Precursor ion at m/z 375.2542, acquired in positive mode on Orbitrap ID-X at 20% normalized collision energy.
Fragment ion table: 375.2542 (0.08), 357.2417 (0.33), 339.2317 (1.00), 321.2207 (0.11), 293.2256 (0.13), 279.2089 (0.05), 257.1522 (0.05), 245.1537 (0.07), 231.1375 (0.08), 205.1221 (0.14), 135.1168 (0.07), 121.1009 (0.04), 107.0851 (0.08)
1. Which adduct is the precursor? [M+H]+
2. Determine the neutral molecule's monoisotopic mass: 374.2457
3. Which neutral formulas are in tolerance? C24H30N4 (-0.3 ppm), C23H34O4 (+3.2 ppm), C21H31FN4O (-3.4 ppm); 12 CHNOPSFCl formulas within 5 ppm
4. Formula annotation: C23H34O4
5. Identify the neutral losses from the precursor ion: H2O (water) to 357.2417, H4O2 (two waters) to 339.2317
6. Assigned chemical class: Steroids and steroid derivatives / Steroid lactones
7. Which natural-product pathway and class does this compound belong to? Terpenoids; Steroids; Cardenolides
8. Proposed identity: Uzarigenin
9. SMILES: C1OC(=O)C=C1C1CCC2(O)C3CCC4CC(O)CCC4(C)C3CCC12C
10. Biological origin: Asclepias curassavica, Calotropis procera, Nerium oleander, Digitalis lanata, among others
